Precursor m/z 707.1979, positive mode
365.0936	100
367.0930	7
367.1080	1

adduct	[2M+Na]+
formula	C18H18N2O3S
precursor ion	C36H36N4NaO6S2+
instrument	Bruker timsTOF Pro 2
collision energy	40 eV
ccs	266.3
